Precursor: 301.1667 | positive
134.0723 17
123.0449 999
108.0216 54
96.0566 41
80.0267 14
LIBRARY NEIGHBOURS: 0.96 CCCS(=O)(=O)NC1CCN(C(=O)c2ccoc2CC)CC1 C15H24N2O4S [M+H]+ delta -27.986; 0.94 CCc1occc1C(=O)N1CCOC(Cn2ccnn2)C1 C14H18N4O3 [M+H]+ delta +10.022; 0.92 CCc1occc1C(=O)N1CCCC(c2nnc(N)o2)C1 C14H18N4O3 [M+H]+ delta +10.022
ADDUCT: [M+H]+
FORMULA: C16H20N4O2
FRAGMENTS: 123.0449 C7H7O2+, 96.0566 C4H6N3+
SMILES: CCc1ccc(C(=O)N2CCC(Nc3cccnn3)CC2)o1
INSTRUMENT: Bruker timsTOF Pro 2
COLLISION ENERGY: 60 eV
CCS: 169.7
